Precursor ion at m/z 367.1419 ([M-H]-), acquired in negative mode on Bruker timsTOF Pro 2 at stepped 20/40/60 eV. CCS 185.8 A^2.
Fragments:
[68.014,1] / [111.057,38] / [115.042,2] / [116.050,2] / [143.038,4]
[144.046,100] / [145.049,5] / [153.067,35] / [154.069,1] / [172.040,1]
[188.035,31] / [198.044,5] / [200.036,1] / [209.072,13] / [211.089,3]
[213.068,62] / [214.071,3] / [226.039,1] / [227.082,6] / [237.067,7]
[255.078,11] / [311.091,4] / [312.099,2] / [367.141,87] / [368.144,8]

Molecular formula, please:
C19H20N4O4
Enter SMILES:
CC(C)c1nnc(C2CN(C(=O)c3cc4ccccc4c(=O)[nH]3)CCO2)o1
